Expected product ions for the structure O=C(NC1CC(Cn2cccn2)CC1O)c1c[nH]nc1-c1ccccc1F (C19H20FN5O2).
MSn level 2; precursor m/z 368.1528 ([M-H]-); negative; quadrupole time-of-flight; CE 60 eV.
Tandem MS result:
Large, over 30% | 186.0454 [C10H5FN3-]; 184.0509 [C10H6N3O-]; 161.0523 [C9H6FN2-]
Medium, 5 to 30% | 184.0416; 157.0362; 141.0450 [C9H5N2-]
CCS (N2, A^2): 201.9
